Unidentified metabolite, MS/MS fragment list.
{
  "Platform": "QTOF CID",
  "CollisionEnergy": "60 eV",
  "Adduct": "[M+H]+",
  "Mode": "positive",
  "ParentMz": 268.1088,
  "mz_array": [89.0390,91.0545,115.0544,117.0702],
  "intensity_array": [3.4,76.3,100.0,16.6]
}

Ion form [M+H]+; neutral M computed as 268.1088 - 1.0073 = 267.1015.
A 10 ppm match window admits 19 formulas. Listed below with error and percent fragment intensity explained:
C12H14FN3O3 -1.5 ppm, 100%
C15H13N3O2 +2.8 ppm, 100%
C10H14ClN7 +6.0 ppm, 100%
Fragment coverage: C15H13N3O2 equals C10H14ClN7. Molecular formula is C15H13N3O2 (+2.8 ppm, RDBE 11).
Candidate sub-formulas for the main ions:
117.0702 C9H9+, loss of C6H5N3O2
115.0544 C9H7+, loss of C6H7N3O2
91.0545 C7H7+, loss of C8H7N3O2
89.0390 C7H5+, loss of C8H9N3O2
ID: Cc1ocnc1-c1noc(C2(c3ccccc3)CC2)n1  FORMULA: C15H13N3O2
